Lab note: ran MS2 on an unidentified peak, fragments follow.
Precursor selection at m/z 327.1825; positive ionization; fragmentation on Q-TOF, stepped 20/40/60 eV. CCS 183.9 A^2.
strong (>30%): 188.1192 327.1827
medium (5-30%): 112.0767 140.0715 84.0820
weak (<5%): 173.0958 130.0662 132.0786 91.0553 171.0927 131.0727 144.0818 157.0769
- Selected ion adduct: [M+H]+
- Give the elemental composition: C18H22N4O2
- Assigned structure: Cc1ccccc1-c1cc(NC(=O)CN2CCCCC2=O)n(C)n1
